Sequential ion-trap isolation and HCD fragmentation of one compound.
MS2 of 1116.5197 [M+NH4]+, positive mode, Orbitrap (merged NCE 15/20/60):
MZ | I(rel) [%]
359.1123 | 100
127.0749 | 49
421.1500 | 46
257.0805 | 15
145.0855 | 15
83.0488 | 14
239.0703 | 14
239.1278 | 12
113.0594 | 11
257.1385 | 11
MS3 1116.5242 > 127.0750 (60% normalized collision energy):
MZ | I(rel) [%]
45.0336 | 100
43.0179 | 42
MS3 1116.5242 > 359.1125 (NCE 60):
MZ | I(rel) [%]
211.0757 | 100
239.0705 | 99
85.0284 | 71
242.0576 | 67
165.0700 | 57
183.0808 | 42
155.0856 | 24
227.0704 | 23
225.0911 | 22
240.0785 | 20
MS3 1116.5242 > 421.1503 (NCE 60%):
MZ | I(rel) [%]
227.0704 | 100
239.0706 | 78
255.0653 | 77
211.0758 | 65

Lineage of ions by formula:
C53H82NO24+ -(C46H71NO22)-> C7H11O2+
Predicted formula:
C53H78O24
Can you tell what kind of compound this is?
Organooxygen compounds / Carbohydrates and carbohydrate conjugates
Report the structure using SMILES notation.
COC(C(=O)C(O)C(C)O)C1Cc2cc3cc(OC4CC(OC5CC(O)C(O)C(C)O5)C(OC)C(C)O4)c(C)c(O)c3c(O)c2C(=O)C1OC1CC(OC2CC(OC3CC(C)(O)C(O)C(C)O3)C(O)C(C)O2)C(O)C(C)O1
